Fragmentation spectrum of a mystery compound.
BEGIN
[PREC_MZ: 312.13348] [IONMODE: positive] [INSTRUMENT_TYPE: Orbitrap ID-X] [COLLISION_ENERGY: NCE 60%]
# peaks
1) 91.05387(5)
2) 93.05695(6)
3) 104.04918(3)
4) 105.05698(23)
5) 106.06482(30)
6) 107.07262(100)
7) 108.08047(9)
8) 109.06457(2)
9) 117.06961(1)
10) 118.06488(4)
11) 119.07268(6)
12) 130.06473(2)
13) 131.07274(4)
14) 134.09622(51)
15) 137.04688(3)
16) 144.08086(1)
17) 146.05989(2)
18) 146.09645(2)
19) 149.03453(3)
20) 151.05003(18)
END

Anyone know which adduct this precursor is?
[M+H]+
Molecular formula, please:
C17H17N3O3
Predicted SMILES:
Cc1cccc(NC2CCN(c3cccc([N+](=O)[O-])c3)C2=O)c1
